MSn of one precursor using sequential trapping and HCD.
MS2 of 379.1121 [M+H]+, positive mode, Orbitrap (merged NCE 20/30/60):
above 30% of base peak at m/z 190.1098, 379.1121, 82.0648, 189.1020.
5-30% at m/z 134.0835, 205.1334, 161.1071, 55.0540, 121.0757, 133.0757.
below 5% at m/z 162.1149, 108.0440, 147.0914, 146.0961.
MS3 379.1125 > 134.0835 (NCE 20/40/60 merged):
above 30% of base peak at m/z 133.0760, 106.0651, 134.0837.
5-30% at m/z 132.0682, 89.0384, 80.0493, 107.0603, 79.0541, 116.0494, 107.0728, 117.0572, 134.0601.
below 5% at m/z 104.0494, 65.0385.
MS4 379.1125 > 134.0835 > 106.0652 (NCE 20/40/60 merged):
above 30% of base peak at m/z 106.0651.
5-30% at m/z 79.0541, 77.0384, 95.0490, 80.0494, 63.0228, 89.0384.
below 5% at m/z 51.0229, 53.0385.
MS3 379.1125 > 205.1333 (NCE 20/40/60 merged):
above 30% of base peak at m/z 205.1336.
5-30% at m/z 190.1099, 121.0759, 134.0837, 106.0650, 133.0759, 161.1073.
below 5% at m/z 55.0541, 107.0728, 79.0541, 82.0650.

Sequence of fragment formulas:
C18H20FN2O4S+ -(C10H10FO4S)-> C8H10N2+ -(CH2N)-> C7H8N+
Provide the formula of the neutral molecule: C18H19FN2O4S
2D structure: COc1ccc(F)cc1S(=O)(=O)Nc1ccc(N2CCCCC2=O)cc1
